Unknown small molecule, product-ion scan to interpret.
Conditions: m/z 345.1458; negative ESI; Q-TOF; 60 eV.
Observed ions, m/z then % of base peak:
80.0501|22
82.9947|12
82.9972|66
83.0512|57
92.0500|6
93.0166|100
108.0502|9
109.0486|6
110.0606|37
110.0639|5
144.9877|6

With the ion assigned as [M-H]-, the free molecule has mass 345.1458 + 1.0073 = 346.1531.
Elemental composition C16H24F2N2O2S (+1.2 ppm, RDBE 5), picked from 68 formulas within 10 ppm.
Product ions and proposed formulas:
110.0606 C6H8NO-, loss of C10H15F2NOS
93.0166 C3H3F2O-, loss of C13H20N2OS
92.0500 C6H6N-, loss of C10H17F2NO2S
83.0512 C5H7O-, loss of C11H16F2N2OS
80.0501 C5H6N-, loss of C11H17F2NO2S
Fragment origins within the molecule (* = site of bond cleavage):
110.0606 *C(=O)NC(*)CC(C)C
93.0166 *OC(*)(C)C(F)F
What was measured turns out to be CC(C)CC(NC(=O)N1CCOC(C)(C(F)F)C1)c1cccs1, i.e. C16H24F2N2O2S.
